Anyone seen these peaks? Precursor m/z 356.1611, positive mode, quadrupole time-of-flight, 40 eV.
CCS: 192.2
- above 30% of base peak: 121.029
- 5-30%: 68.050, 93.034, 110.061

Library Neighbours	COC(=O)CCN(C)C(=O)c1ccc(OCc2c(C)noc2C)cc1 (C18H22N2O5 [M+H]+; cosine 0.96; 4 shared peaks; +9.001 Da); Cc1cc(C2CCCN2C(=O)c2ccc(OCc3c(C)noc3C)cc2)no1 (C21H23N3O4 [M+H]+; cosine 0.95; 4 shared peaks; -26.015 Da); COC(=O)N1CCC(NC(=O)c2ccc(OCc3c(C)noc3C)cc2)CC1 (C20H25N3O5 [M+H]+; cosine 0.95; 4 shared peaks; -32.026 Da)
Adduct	[M+H]+
Neutral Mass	355.1532
Candidate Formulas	C19H21N3O4 (+1.7 ppm), C13H26ClN3O6 (+7.9 ppm), C15H23FN5O2P (-9.9 ppm); 60 CHNOPSFCl formulas within 10 ppm
Formula	C19H21N3O4
Smiles	Cc1cc(CN(C)C(=O)c2ccc(OCc3c(C)noc3C)cc2)no1
